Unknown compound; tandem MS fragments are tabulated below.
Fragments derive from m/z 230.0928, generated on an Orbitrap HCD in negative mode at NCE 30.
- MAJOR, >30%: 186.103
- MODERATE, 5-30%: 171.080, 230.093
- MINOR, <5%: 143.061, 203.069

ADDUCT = [M-H]-
FORMULA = C12H13N3O2
GROUPS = carboxylic acid, pyridine, pyrazole
NAME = 6-cyclopropyl-1,3-dimethyl-1H-pyrazolo[3,4-b]pyridine-4-carboxylic acid
SMILES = Cc1nn(C)c2nc(C3CC3)cc(C(=O)O)c12
